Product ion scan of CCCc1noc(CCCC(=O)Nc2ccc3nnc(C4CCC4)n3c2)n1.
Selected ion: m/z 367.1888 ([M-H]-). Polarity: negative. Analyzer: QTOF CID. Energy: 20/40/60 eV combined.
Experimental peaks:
S over 30%: 159.0676 [C8H7N4-] 187.0989 [C10H11N4-] 367.1896 [C19H23N6O2-]
M 5 to 30%: 157.0520 [C8H5N4-]
W up to 5%: 339.1577 [C17H19N6O2-]
